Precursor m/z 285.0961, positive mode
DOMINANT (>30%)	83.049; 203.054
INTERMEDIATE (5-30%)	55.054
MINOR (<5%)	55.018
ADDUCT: [M+H]+
CANDIDATE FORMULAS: C7H17FN6OS2 (-0.4 ppm), C12H11F3N4O (+1.2 ppm), C14H17FO3S (+2.0 ppm), C13H16O7 (-2.7 ppm); 16 CHNOPSFCl formulas within 5 ppm
FORMULA: C12H11F3N4O
FRAGMENTS: 203.054 C7H6F3N4+; 83.049 C5H7O+; 55.054 C4H7+
SMILES: CC1CC1C(=O)Nc1n[nH]c2nc(C(F)(F)F)ccc12
INSTRUMENT: Orbitrap ID-X
COLLISION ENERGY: NCE 30
